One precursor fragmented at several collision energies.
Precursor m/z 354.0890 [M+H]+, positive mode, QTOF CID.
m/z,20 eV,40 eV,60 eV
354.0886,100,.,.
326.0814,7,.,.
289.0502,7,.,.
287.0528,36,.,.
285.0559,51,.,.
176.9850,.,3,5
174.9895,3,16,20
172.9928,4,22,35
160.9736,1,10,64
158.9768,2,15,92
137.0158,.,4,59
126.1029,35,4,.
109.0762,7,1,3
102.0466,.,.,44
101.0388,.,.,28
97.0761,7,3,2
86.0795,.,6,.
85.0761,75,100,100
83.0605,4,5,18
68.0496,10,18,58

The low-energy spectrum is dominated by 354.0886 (C15H18Cl2N5O+), the high-energy spectrum by 85.0761 (C4H9N2+).
1. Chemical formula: C15H17Cl2N5O
2. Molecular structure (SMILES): NC1CN(C(=O)CCc2ccc(Cl)cc2Cl)CC1n1ccnn1
